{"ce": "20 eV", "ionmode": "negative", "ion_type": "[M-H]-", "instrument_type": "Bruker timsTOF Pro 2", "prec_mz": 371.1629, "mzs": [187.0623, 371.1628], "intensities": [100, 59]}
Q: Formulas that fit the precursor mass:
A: C21H20N6O (+0.9 ppm), C21H28N2S2 (+2.1 ppm), C13H30ClN4O4P (+2.3 ppm), C12H27Cl2FN8 (-4.8 ppm), C12H28N4O7S (+6.2 ppm); 80 CHNOPSFCl formulas within 10 ppm
Q: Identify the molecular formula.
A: C21H20N6O
Q: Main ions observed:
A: 187.0623 C9H7N4O-
Q: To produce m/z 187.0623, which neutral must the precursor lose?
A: C12H12N2
Q: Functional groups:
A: amide, benzene ring, pyrazole
Q: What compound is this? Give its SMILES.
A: Cc1nn(-c2ccccc2)c(C)c1CNC(=O)c1ccc(-n2cncn2)cc1
